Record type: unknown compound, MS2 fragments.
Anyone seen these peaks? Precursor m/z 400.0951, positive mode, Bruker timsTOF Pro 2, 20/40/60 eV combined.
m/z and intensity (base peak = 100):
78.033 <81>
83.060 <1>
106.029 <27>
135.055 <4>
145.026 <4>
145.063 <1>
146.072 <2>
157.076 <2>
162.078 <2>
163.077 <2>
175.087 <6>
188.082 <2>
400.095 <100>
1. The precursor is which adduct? [M+H]+
2. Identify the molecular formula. C17H16F3N3O3S
3. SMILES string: O=C(c1ccccn1)N1CCC(NS(=O)(=O)c2ccccc2C(F)(F)F)C1
